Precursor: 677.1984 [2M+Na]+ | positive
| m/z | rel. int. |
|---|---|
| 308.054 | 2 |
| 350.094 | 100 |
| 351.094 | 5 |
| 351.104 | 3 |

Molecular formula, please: C17H17N3O2S
MS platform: Bruker timsTOF Pro 2
CE: 60 eV
Collision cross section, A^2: 273.6
